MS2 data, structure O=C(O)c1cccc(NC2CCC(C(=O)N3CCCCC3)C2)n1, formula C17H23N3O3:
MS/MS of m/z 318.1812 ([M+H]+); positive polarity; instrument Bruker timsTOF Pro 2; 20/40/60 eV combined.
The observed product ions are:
67.0548[3%](C5H7+)  69.0704[5%](C5H9+)  86.0970[8%](C5H12N+)  93.0452[10%](C5H5N2+)  95.0496[7%](C6H7O+)  112.0761[25%](C6H10NO+)  121.0399[3%](C6H5N2O+)  159.0919[5%](C10H11N2+)  180.1388[28%](C11H18NO+)  187.0869[21%](C11H11N2O+)  215.0820[4%](C12H11N2O2+)  233.0926[29%](C12H13N2O3+)  300.1713[9%](C17H22N3O2+)  318.1819[100%](C17H24N3O3+)
